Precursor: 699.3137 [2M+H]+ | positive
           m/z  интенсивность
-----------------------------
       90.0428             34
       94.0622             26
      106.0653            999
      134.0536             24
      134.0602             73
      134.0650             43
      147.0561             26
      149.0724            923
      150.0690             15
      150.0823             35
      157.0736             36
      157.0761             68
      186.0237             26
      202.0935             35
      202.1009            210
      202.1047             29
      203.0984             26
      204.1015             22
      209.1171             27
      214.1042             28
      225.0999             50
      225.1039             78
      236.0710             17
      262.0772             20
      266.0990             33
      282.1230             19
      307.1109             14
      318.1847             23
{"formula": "C19H19N5O2", "precursor_ion": "C38H39N10O4+", "name": "N-{[4-(carbamoylamino)phenyl]methyl}-2-phenyl-2-(1H-pyrazol-1-yl)acetamide", "smiles": "NC(=O)Nc1ccc(CNC(=O)C(c2ccccc2)n2cccn2)cc1", "instrument": "Bruker timsTOF Pro 2", "collision_energy": "60 eV", "ccs": "255.0"}
